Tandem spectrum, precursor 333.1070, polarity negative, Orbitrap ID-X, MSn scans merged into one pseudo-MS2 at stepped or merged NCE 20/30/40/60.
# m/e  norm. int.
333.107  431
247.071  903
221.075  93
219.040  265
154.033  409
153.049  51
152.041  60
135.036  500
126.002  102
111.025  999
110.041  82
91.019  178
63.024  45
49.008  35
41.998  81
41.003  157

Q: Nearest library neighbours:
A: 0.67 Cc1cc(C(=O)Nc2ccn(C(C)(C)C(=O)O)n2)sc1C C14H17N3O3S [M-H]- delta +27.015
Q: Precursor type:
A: [M-H]-
Q: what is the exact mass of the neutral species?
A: 334.1151
Q: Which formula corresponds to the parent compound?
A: C17H19FN2O2S
Q: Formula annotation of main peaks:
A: 247.071 C13H12FN2S-; 219.040 C11H8FN2S-; 111.025 C6H4FO-
Q: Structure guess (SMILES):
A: CCC(Oc1ccc(F)cc1)C(=O)Nc1nc2c(s1)CCCC2
